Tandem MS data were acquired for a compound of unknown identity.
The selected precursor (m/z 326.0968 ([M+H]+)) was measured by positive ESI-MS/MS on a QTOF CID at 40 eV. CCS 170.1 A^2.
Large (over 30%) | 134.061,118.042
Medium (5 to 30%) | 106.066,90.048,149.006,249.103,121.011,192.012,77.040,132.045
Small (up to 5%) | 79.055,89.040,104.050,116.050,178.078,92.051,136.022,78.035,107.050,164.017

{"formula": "C17H15N3O2S", "smiles": "NC(=O)c1cccc(CSc2nnc(Cc3ccccc3)o2)c1"}
